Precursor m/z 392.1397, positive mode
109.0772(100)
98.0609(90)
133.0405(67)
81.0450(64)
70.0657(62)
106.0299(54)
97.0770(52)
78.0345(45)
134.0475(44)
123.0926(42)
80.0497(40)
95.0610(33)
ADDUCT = [M+H]+
FORMULA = C17H21N5O4S
FRAGMENTS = 133.0405 C7H5N2O+; 109.0772 C6H9N2+; 106.0299 C6H4NO+; 98.0609 C5H8NO+; 97.0770 C5H9N2+; 81.0450 C4H5N2+; 78.0345 C5H4N+; 70.0657 C4H8N+
SMILES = CCn1cc(C2OCCCC2NS(=O)(=O)c2cnc3onc(C)c3c2)cn1
INSTRUMENT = Bruker timsTOF Pro 2
COLLISION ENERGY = 60 eV
CCS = 193.1
